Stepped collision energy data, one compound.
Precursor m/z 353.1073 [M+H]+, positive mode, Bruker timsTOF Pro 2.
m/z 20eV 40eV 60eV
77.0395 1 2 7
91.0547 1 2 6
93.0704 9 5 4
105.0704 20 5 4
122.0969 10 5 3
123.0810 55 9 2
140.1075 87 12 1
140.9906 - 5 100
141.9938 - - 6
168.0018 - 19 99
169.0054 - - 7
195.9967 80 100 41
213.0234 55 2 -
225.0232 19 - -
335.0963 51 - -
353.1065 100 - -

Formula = C17H18ClFN2O3
Smiles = O=C(NC1CC(O)C12CCOCC2)c1[nH]c2ccc(F)cc2c1Cl
